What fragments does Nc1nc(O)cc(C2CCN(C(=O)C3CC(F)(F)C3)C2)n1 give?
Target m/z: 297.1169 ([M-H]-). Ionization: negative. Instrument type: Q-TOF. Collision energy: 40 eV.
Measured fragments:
m=84.0442 h=2 "C4H6NO-"
m=94.0284 h=15 "C5H4NO-"
m=107.0614 h=5 "C6H7N2-"
m=114.0373 h=2
m=120.0450 h=3 "C7H6NO-"
m=133.0395 h=3 "C7H5N2O-"
m=136.0871 h=17 "C7H10N3-"
m=137.0716 h=100 "C7H9N2O-"
m=142.0655 h=2
m=146.0354 h=2 "C7H4N3O-"
m=179.0941 h=72 "C8H11N4O-"
m=191.0817 h=4
m=235.0893 h=4
m=254.1095 h=3 "C12H14F2N3O-"
m=255.0942 h=21
m=277.1069 h=2 "C13H14FN4O2-"
CCS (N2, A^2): 184.4
